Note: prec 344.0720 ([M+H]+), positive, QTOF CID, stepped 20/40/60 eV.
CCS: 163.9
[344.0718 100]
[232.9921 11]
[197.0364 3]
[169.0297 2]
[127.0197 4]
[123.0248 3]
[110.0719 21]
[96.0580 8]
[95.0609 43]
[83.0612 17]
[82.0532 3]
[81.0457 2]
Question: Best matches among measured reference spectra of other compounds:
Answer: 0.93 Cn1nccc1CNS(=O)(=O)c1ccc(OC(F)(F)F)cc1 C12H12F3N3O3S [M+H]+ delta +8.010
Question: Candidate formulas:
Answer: C13H14FN3O5S (+2.6 ppm), C10H18ClF4NO3S (+4.4 ppm), C10H18FN3O5S2 (-7.2 ppm); 100 CHNOPSFCl formulas within 10 ppm
Question: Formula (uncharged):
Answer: C13H14FN3O5S
Question: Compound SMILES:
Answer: Cn1nccc1CNS(=O)(=O)c1ccc(OCC(=O)O)c(F)c1
Question: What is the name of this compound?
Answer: 2-(2-fluoro-4-{[(1-methyl-1H-pyrazol-5-yl)methyl]sulfamoyl}phenoxy)acetic acid
